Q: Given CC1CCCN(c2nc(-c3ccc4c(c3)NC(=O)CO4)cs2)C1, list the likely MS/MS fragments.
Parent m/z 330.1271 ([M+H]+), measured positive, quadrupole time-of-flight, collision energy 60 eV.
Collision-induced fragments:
Peak m/z, Relative, Annotation
260.050, 51, C12H10N3O2S+
232.055, 50, C11H10N3OS+
218.040, 43, C10H8N3OS+
203.029, 100, C10H7N2OS+
191.030, 44, C9H7N2OS+
175.037, 48, 
149.008, 85, 
121.011, 66, 
Ion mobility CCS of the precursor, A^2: 181.8
